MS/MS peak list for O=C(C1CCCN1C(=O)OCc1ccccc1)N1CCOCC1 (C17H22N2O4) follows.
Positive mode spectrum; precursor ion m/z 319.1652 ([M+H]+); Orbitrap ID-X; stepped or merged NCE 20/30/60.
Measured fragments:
mz <- c(275.176, 211.108, 183.113, 160.112, 91.054, 68.049)
intensity <- c(7, 3, 4, 35, 100, 2)
